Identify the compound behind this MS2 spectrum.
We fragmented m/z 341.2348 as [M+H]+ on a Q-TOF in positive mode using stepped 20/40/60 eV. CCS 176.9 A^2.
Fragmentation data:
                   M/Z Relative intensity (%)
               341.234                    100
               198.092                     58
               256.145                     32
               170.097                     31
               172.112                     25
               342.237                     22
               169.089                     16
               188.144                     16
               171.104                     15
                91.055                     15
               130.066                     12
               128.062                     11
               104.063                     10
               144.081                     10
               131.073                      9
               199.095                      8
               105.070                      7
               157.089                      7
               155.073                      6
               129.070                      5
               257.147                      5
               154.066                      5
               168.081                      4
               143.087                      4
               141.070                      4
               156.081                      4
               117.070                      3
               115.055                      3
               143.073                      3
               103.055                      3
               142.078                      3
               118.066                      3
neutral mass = 340.2263
precursor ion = C20H29N4O+
fragments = 256.145 C15H18N3O+; 188.144 C13H18N+; 172.112 C12H14N+; 170.097 C12H12N+; 169.089 C12H11N+; 130.066 C9H8N+; 128.062 C10H8+; 91.055 C7H7+
neutral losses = C5H11N (piperidine) to 256.145
diagnostic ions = 91.055 = benzyl/tropylium
formula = C20H28N4O
rdbe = 9
groups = tertiary amine, benzene ring, piperidine, pyrrolidine
smiles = C1CN(Cc2ccc(CN3CCCCC3)cc2)CC1c1nc(C)no1
